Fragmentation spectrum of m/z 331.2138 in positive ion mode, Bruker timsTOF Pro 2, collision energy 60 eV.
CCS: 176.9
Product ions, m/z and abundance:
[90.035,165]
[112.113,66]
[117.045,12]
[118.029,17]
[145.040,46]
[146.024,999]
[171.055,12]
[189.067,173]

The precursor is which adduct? [M+H]+
Candidate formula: C18H26N4O2
Which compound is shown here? 3-(2-hydroxyethyl)-2-{methyl[(1-methylpiperidin-3-yl)methyl]amino}-3,4-dihydroquinazolin-4-one
Top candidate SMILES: N(C)(CC1CCCN(C)C1)c1nc2ccccc2c(=O)n1CCO
